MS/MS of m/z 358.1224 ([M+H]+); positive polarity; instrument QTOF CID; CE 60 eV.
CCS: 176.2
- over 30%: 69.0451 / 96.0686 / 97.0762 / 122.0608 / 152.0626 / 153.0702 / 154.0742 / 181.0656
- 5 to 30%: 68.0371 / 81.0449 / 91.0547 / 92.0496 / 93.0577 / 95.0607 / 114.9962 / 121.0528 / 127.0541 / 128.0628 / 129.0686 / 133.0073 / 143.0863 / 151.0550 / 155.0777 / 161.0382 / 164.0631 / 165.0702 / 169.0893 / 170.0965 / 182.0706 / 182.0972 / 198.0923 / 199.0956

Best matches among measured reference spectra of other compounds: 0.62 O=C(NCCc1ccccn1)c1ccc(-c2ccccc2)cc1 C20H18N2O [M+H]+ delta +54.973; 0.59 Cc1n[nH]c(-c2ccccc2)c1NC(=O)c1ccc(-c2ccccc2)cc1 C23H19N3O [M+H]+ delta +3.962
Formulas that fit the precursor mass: C14H22ClF2NO5 (-0.9 ppm), C18H19N3O3S (+1.2 ppm), C9H24N7O2PS2 (-5.4 ppm); 85 CHNOPSFCl formulas within 10 ppm
Based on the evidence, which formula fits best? C18H19N3O3S
Propose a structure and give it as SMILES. CCn1cc(S(=O)(=O)Nc2cc(Cc3ccccc3)ccc2O)cn1
Name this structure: N-(5-benzyl-2-hydroxyphenyl)-1-ethyl-1H-pyrazole-4-sulfonamide
